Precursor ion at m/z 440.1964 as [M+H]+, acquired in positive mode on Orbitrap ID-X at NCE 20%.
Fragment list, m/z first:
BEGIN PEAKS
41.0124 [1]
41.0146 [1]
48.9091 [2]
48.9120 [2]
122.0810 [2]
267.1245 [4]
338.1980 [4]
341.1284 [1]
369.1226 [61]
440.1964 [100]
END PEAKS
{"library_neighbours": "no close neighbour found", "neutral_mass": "439.1887", "candidate_formulas": "C22H26ClN7O (+0.9 ppm), C25H24F3N3O (+4.5 ppm), C25H30NO4P (-4.8 ppm), C11H28ClF2N9O5 (+4.8 ppm); 74 CHNOPSFCl formulas within 5 ppm", "formula": "C22H26ClN7O", "neutral_losses": "C4H9N (pyrrolidine) to 369.1226", "smiles": "O=C(C1CCCN(c2ccc3[nH]c(C4(n5cc(Cl)cn5)CC4)nc3n2)C1)N1CCCC1"}
